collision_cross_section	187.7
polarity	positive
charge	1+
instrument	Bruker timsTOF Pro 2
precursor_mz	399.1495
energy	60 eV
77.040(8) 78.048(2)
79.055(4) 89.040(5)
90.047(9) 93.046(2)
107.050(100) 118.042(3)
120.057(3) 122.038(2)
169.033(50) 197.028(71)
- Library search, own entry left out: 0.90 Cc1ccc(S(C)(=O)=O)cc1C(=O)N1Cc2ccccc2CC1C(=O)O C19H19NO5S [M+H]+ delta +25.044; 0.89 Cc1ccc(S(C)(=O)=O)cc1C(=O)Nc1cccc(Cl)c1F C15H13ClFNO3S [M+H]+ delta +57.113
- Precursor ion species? [M+H]+
- Formula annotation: C20H22N4O3S
- Top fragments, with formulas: 197.028 C9H9O3S+, 169.033 C8H9O2S+, 90.047 C7H6+, 89.040 C7H5+, 77.040 C6H5+
- Any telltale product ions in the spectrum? 77.040 = phenyl
- Output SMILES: Cc1ccc(S(C)(=O)=O)cc1C(=O)N1CCC(c2nnc3ccccn23)CC1
